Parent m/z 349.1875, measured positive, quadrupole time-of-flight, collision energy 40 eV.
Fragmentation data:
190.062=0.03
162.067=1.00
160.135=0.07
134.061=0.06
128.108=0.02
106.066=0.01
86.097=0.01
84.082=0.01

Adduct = [M+H]+
Formula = C17H24N4O4
Smiles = COCC1CN(C(=O)Cc2c(C)[nH]c3ccnn3c2=O)CC(C)(C)O1
